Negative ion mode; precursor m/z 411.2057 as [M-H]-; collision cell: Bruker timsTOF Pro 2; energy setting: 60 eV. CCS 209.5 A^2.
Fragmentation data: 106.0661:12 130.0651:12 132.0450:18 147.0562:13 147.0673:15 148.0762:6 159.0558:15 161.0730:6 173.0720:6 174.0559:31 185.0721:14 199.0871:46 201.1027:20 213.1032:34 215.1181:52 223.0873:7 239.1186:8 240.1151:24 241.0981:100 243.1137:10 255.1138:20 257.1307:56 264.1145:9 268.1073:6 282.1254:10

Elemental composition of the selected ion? C22H27N4O4-. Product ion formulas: 257.1307 C15H17N2O2-; 255.1138 C15H15N2O2-; 241.0981 C14H13N2O2-; 240.1151 C14H14N3O-; 215.1181 C13H15N2O-; 213.1032 C13H13N2O-; 199.0871 C12H11N2O-; 174.0559 C10H8NO2-. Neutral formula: C22H28N4O4. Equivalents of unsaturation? 11. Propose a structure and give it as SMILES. CC(=O)Nc1cccc(C(=O)N2CCCCC2c2nnc(C3CCOCC3)o2)c1C.
